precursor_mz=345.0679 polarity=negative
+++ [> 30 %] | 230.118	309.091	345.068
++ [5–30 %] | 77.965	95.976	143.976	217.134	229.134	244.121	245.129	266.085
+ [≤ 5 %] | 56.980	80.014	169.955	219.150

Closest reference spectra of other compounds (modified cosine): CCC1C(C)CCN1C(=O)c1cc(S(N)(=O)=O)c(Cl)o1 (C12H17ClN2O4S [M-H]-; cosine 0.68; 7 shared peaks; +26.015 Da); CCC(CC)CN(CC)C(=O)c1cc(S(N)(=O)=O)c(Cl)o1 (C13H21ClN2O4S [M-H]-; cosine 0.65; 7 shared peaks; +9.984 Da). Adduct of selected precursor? [M-H]-. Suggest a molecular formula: C14H19ClN2O4S. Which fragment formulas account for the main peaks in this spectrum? 309.091 C14H17N2O4S-, 266.085 C13H16NO3S-, 230.118 C14H16NO2-, 169.955 C5NO4S-, 143.976 C4H2NO3S-, 77.965 NO2S-. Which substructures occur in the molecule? amide; sulfonamide; furan; aryl chloride. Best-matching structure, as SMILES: CC(NC(=O)c1cc(S(N)(=O)=O)c(Cl)o1)C1CC2CCC1C2. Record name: N-(1-{bicyclo[2.2.1]heptan-2-yl}ethyl)-5-chloro-4-sulfamoylfuran-2-carboxamide. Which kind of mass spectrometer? Orbitrap ID-X. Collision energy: 20% (normalized).
